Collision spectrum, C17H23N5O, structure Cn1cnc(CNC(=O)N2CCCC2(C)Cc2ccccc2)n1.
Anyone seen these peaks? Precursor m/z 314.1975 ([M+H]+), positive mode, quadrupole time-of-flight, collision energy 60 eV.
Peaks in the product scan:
| m/z | rel. int. | ion |
|---|---|---|
| 69.0452 | 9 | C3H5N2+ |
| 84.0811 | 50 | C5H10N+ |
| 91.0549 | 100 | C7H7+ |
| 96.0564 | 44 | C4H6N3+ |
| 105.0705 | 18 | C8H9+ |
| 115.0550 | 13 | C9H7+ |
| 117.0709 | 21 | C9H9+ |
| 129.0702 | 7 | C10H9+ |
| 131.0863 | 9 | C10H11+ |
| 142.0720 | 6 |  |
| 186.0918 | 17 | C12H12NO+ |
| 202.1232 | 8 | C13H16NO+ |
Ion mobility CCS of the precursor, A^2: 170.3
